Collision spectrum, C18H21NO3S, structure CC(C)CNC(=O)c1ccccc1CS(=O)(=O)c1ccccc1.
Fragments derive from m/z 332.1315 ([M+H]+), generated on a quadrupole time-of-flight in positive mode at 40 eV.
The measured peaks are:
90.047,0.028 = C7H6+
97.011,0.242 = C5H5S+
116.050,0.033 = C8H6N+
118.042,0.089 = C8H6O+
125.006,1.000 = C6H5OS+
134.061,0.201 = C8H8NO+
167.086,0.022
177.070,0.170
190.124,0.046 = C12H16NO+
194.073,0.067
195.081,0.310
259.043,0.022 = C14H11O3S+
